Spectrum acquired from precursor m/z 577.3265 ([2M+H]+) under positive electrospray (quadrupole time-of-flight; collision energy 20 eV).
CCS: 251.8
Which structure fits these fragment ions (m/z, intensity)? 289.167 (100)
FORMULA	C15H20N4O2
PRECURSOR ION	C30H41N8O4+
FRAGMENTS	289.167 C15H21N4O2+
